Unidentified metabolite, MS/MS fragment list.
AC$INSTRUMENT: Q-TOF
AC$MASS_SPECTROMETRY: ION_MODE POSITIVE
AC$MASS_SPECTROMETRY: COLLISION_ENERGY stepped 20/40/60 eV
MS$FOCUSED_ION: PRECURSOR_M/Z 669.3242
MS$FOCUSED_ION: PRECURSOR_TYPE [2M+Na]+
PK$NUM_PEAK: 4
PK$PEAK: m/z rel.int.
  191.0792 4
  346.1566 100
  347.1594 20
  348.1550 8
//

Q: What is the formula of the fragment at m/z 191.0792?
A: C8H12N2NaO2+
Q: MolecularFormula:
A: C16H25N3O2S
Q: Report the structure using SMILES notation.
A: Cc1ccc(CC(C)NC(=O)NC(C)CN2CCCC2=O)s1
